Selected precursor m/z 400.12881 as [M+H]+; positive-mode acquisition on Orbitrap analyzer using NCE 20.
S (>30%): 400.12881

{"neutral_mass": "399.1219", "formula": "C23H17N3O4", "rdbe": "17"}
